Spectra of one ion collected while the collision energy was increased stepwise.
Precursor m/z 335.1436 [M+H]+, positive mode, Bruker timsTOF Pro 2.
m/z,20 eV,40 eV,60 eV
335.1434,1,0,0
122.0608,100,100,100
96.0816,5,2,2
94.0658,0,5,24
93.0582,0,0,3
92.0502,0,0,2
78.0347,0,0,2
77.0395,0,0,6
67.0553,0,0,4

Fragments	122.0608 C7H8NO+, 94.0658 C6H8N+
Formula	C17H22N2O3S
Smiles	c1(C(=O)NC(C)CS(=O)(=O)c2ccc(C)cc2)ccc(C)n1C
